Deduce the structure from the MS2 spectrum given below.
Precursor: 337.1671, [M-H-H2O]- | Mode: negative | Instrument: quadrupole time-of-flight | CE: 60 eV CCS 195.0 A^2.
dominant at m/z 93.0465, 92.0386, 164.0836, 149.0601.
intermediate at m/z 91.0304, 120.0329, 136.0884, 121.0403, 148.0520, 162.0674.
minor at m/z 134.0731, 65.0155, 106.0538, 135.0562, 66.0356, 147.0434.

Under [M-H-H2O]-, neutral M equals 337.1671 + 19.0178 = 356.1849 Da.
51 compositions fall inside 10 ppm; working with C19H24N4O3 (+0.3 ppm; RDBE 10).
Fragment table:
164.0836 C8H10N3O-, loss of C11H11NO
136.0884 C7H10N3-, loss of C12H11NO2
93.0465 C5H5N2-, loss of C14H16N2O2
92.0386 C5H4N2-, loss of C14H17N2O2
91.0304 C5H3N2-, loss of C14H18N2O2
Candidate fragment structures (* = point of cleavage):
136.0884 *CN(C)C(*)c1ccnn1C
93.0465 *C(*)c1ccnn1C
92.0386 *C(*)c1ccnn1C
91.0304 *C(*)c1ccnn1C
These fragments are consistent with N-{[(2R,3S)-1-methyl-2-(1-methyl-1H-pyrazol-5-yl)piperidin-3-yl]methyl}-1,3-dioxaindane-4-carboxamide, C19H24N4O3 (CN1CCCC(CNC(=O)c2cccc3c2OCO3)C1c1ccnn1C).
Stereoisomers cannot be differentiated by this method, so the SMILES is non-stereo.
